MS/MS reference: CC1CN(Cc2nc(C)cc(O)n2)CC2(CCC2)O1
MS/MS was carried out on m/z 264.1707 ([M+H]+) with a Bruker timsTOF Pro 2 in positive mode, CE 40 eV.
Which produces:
70.0652 25 C4H8N+
84.0446 20 C4H6NO+
111.0554 100 C5H7N2O+
124.0633 31 C6H8N2O+
138.0664 16 C6H8N3O+
154.1230 69 C9H16NO+
163.0868 10 C9H11N2O+
180.1127 34 C9H14N3O+
Collision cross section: 160.7
